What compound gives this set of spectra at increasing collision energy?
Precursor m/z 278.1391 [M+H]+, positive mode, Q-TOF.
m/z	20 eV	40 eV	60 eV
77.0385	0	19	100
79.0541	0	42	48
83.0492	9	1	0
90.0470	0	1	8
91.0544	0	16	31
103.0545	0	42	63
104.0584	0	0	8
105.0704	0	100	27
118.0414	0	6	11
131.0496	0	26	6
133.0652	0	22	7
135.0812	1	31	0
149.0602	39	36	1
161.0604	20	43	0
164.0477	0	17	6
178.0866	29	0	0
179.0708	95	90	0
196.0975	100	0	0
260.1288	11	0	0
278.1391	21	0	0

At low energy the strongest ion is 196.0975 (C10H14NO3+), but at high energy 77.0385 (C6H5+) outgrows it.
1. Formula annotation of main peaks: 260.1288 C15H18NO3+, 196.0975 C10H14NO3+, 179.0708 C10H11O3+, 178.0866 C10H12NO2+, 161.0604 C10H9O2+, 149.0602 C9H9O2+, 135.0812 C9H11O+, 133.0652 C9H9O+
2. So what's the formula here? C15H19NO4
3. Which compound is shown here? 4-[2-(cyclobutylformamido)ethyl]-3-methoxybenzoic acid
4. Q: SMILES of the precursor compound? COc1cc(C(=O)O)ccc1CCNC(=O)C1CCC1
